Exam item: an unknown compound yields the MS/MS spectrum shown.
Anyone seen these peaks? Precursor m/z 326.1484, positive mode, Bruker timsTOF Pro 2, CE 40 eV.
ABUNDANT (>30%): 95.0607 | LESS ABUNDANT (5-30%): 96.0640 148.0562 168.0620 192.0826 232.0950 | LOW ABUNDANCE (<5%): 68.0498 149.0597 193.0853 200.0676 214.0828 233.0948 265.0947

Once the [M+H]+ adduct is accounted for, M = 326.1484 - 1.0073 = 325.1411 Da.
Formula: C16H18F3N3O, +2.9 ppm, RDBE 8 (one of 38 candidates at 10 ppm).
Which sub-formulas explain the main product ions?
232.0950 C11H13F3NO+, loss of C5H6N2
192.0826 C11H11FNO+, loss of C5H8F2N2
168.0620 C9H8F2N+, loss of C7H11FN2O
95.0607 C5H7N2+, loss of C11H12F3NO
For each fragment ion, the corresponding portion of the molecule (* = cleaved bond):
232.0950 *N1CCOC(c2ccccc2C(F)(F)F)C1
95.0607 *Cc1n[nH]cc1C
The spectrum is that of 4-[(4-methyl-1H-pyrazol-3-yl)methyl]-2-[2-(trifluoromethyl)phenyl]morpholine, C16H18F3N3O, SMILES Cc1c[nH]nc1CN1CCOC(c2ccccc2C(F)(F)F)C1.
